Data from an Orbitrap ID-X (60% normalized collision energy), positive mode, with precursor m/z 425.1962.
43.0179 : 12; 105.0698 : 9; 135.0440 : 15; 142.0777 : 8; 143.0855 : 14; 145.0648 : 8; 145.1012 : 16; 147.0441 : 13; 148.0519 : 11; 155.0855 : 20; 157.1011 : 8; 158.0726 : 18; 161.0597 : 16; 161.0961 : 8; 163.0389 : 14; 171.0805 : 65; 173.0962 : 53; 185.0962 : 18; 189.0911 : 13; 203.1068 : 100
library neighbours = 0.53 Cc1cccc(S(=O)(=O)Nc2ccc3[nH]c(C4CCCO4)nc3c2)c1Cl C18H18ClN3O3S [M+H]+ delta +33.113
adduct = [M+H]+
candidate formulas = C25H28O6 (+0.8 ppm), C19H34Cl2N2O4 (-1.5 ppm), C13H31F2N4O7P (-2.2 ppm); 74 CHNOPSFCl formulas within 5 ppm
formula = C25H28O6
fragments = 203.1068 C13H15O2+; 173.0962 C12H13O+; 171.0805 C12H11O+
smiles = COc1c(CC(=O)c2cc3c(cc2O)OC(C)(C)C(O)C3)ccc2c1C=CC(C)(C)O2
name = Dihydromunduletone
